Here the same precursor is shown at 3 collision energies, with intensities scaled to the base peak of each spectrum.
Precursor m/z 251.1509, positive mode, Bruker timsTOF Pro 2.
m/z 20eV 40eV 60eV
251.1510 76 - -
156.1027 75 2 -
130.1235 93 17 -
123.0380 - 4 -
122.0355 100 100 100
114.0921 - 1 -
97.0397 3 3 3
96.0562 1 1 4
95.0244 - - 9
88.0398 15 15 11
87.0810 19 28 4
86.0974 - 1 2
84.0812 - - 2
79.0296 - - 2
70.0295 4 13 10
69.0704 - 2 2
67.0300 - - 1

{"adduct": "[M+H]+", "fragments": "156.1027 C8H14NO2+; 130.1235 C7H16NO+; 122.0355 C5H4N3O+; 88.0398 C3H6NO2+; 87.0810 C5H11O+; 70.0295 C3H4NO+", "formula": "C12H18N4O2", "smiles": "CC1N(C(=O)Nc2ccnnc2)CCOC1(C)C"}
